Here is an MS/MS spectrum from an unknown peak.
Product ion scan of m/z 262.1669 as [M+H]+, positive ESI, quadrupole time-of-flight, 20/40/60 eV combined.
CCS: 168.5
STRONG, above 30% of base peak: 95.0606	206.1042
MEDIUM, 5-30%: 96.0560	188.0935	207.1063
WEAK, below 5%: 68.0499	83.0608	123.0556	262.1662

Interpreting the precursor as [M+H]+ gives M = 262.1669 - 1.0073, i.e. 261.1596 Da.
Candidates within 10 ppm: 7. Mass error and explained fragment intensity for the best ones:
C10H20FN5O2 -1.8 ppm, 92%
C13H19N5O +2.5 ppm, 96%
C11H24N3O2P -3.8 ppm, 95%
Fragment-based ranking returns C13H19N5O; error = +2.5 ppm, RDBE = 7.
Explained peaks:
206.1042 C9H12N5O+, loss of butene (C4H8)
188.0935 C9H10N5+, loss of C4H10O
96.0560 C4H6N3+, loss of C9H14N2O
95.0606 C5H7N2+, loss of C8H13N3O
Q: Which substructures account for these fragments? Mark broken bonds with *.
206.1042 *n1cc(NC(=O)Cn2cc(C)cn2)cn1
95.0606 *Cn1cc(C)cn1
The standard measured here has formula C13H19N5O and structure N(C(=O)Cn1cc(C)cn1)c1cnn(C(C)(C)C)c1.
